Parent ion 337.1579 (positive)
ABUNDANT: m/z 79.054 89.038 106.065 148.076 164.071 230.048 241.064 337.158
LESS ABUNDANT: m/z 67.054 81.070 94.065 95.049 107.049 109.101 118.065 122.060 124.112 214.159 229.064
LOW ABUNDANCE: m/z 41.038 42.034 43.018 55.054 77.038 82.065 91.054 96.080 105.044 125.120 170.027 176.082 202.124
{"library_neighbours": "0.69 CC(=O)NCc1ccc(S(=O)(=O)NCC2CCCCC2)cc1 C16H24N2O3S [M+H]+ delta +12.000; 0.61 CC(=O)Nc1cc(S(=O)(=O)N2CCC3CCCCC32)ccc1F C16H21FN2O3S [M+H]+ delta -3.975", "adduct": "[M+H]+", "neutral_mass": "336.1508", "formula": "C17H24N2O3S", "groups": "amide; sulfonamide; benzene ring", "smiles": "CC(=O)NCc1ccc(S(=O)(=O)N2CC3(CCCCC3)C2)cc1", "instrument": "Orbitrap ID-X", "collision_energy": "stepped or merged NCE 20/30/60"}
